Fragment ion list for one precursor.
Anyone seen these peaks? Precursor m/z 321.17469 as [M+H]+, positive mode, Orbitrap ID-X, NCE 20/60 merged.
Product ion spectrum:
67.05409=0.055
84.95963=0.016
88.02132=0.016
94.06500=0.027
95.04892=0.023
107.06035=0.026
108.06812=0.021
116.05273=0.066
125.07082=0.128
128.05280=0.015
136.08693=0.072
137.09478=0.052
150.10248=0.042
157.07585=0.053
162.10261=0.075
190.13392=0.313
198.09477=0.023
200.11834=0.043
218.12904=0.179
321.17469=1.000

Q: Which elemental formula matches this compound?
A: C16H24N4OS
Q: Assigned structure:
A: Cc1cc(N2CCCC(C(=O)N3CCSCC3)C2)nc(C)n1
Q: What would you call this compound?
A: 4-[1-(2,6-dimethylpyrimidin-4-yl)piperidine-3-carbonyl]thiomorpholine
